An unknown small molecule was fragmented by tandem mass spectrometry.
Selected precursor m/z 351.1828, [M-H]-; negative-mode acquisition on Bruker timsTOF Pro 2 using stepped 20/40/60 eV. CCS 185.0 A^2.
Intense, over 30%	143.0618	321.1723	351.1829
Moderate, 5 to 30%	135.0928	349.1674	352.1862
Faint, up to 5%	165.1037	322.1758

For [M-H]- the neutral molecule weighs 351.1828 + 1.0073 = 352.1901.
Formula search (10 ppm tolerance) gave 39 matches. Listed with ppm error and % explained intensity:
C11H26FN8O2P +0.1 ppm, 94%
C20H24N4O2 +0.4 ppm, 94%
C10H22F2N10O2 +1.6 ppm, 60%
C12H28N6O4S +2.3 ppm, 60%
Fragment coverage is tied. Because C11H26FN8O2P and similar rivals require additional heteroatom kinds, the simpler C20H24N4O2 is chosen (+0.4 ppm; RDBE 11).
Going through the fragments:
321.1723 C19H21N4O-, loss of formaldehyde (CH2O)
165.1037 C9H13N2O-, loss of C11H10N2O
143.0618 C9H7N2-, loss of C11H16N2O2
135.0928 C8H11N2-, loss of C12H12N2O2
Everything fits rac-[2-({[(2R,3S)-2-(1-ethyl-1H-pyrazol-4-yl)oxolan-3-yl]methyl}amino)quinolin-3-yl]methanol, C20H24N4O2, SMILES CCn1cc(C2OCCC2CNc2nc3ccccc3cc2CO)cn1.
